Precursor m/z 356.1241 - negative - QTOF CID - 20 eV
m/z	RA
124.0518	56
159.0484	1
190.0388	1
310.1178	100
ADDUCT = [M+HCOO]-
NEUTRAL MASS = 311.1245
FORMULA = C15H16F3N3O
FRAGMENTS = 310.1178 C15H15F3N3O-; 124.0518 C5H6N3O-
NEUTRAL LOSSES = CH2O2 (formic acid from the adduct) to 310.1178
RDBE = 8
NAME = 2-(1H-imidazol-2-yl)-N-{1-[2-(trifluoromethyl)phenyl]propan-2-yl}acetamide
SMILES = CC(Cc1ccccc1C(F)(F)F)NC(=O)Cc1ncc[nH]1
